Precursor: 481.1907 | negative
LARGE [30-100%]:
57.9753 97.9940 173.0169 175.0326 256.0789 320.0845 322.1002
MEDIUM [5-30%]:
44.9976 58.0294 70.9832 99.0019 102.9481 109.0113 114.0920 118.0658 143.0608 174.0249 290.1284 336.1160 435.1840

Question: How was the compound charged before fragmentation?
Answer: [M+HCOO]-
Question: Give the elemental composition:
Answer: C24H28N4O2S
Question: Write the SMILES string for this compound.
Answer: Cc1ccc(CNC(=O)c2ccc(-n3ccnc3SCC(=O)NC(C)(C)C)cc2)cc1
Question: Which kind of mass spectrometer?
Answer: Orbitrap ID-X, MSn scans merged into one pseudo-MS2
Question: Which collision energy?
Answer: NCE 15/20/40/60 merged
